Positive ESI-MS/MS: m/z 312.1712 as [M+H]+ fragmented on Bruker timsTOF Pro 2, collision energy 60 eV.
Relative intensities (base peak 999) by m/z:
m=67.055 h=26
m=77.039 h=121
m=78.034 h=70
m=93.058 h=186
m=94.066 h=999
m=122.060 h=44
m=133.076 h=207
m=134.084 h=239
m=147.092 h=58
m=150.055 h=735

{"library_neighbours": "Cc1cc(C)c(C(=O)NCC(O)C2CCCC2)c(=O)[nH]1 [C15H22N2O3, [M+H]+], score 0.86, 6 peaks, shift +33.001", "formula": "C18H21N3O2", "fragments": "150.055 C8H8NO2+; 134.084 C8H10N2+; 133.076 C8H9N2+; 94.066 C6H8N+; 93.058 C6H7N+", "diagnostic_ions": "77.039 = phenyl", "rdbe": "10", "smiles": "CCN1CCN(C(=O)c2c(C)cc(C)[nH]c2=O)c2ccccc21"}
